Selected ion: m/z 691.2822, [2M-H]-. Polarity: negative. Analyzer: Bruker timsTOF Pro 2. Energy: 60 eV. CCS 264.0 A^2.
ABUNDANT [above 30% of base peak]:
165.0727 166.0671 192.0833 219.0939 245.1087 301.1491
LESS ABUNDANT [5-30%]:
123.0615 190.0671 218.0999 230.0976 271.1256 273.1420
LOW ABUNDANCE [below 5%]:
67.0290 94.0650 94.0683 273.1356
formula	C17H19FN4O3
fragments	192.0833 C11H11FNO-, 190.0671 C11H9FNO-, 166.0671 C9H9FNO-, 165.0727 C10H10FO-, 123.0615 C8H8F-
smiles	c1(C)cc(C(=O)N2CCC(n3cc(C(=O)O)nn3)CC2)cc(C)c1F
